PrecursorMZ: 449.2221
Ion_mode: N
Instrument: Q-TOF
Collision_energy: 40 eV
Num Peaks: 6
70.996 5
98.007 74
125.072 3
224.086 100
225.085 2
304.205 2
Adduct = [M+HCOO]-
Formula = C21H32N4O2S
Precursor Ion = C22H33N4O4S-
Fragments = 224.086 C10H14N3OS-, 125.072 C6H9N2O-, 98.007 C4H4NS-
Groups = amide, urea, piperidine, thiazole
Smiles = Cc1ncsc1C(=O)NC1CCN(C(=O)NC2CCC3CCCCC3C2)CC1
